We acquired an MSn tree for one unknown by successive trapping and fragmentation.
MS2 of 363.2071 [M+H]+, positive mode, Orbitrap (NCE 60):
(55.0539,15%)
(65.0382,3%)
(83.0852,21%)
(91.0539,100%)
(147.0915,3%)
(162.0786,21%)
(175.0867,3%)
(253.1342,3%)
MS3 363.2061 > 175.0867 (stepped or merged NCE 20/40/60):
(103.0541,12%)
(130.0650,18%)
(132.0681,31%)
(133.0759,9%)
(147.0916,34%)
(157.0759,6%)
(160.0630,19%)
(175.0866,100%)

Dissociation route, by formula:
C23H27N2O2+ -(C13H16O)-> C10H11N2O+
FORMULA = C23H26N2O2
SMILES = O=C(Nc1ccc2c(c1)CCC(=O)N2Cc1ccccc1)C1CCCCC1
